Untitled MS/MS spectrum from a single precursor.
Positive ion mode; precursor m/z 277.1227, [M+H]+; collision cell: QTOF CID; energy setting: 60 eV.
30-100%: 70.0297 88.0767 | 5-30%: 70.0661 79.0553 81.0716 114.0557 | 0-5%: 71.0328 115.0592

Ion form [M+H]+; neutral M computed as 277.1227 - 1.0073 = 276.1154.
formula_candidates=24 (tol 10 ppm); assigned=C11H20N2O4S; error=+3.8 ppm; rdbe=3
Going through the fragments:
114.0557 C5H8NO2+, loss of C6H13NO2S
88.0767 C4H10NO+, loss of C7H11NO3S
81.0716 C6H9+, loss of C5H12N2O4S
79.0553 C6H7+, loss of C5H14N2O4S
70.0661 C4H8N+, loss of C7H13NO4S
70.0297 C3H4NO+, loss of C8H17NO3S
Substructures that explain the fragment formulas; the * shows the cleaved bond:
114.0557 *C(=O)N1CCOCC1
88.0767 *N1CCOCC1
Structure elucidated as O=C(NCC1CCCCS1(=O)=O)N1CCOCC1; its formula is C11H20N2O4S.
